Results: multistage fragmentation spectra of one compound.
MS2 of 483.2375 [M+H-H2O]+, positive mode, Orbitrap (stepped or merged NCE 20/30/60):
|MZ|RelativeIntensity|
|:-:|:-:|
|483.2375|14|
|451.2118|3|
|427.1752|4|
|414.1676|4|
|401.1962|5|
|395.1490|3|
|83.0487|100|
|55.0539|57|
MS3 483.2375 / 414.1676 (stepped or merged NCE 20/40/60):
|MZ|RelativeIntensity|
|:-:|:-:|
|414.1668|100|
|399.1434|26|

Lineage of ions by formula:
C28H35O7+, minus C5H9 gives C23H26O7+
1. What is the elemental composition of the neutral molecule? C28H36O8
2. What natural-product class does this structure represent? Shikimates and Phenylpropanoids > Lignans > Dibenzocyclooctadienes lignans
3. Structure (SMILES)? CC=C(C)C(=O)Oc1c(OC)c(OC)cc2c1-c1c(cc(OC)c(OC)c1OC)CC(C)(O)C(C)C2
